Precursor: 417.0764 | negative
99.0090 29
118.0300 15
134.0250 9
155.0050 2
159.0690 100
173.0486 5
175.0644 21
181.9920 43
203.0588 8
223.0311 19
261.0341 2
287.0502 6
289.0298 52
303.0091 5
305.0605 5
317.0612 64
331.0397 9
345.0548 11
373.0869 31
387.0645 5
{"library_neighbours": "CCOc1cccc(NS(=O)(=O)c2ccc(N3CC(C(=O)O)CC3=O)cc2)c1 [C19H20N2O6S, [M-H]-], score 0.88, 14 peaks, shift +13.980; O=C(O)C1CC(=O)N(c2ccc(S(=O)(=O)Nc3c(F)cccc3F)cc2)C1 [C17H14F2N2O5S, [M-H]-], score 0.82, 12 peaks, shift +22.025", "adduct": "[M-H]-", "formula": "C19H18N2O7S", "smiles": "C1COc2cc(NS(=O)(=O)c3ccc(N4CC(C(=O)O)CC4=O)cc3)ccc2O1", "instrument": "Bruker timsTOF Pro 2", "collision_energy": "40 eV", "ccs": "183.9"}
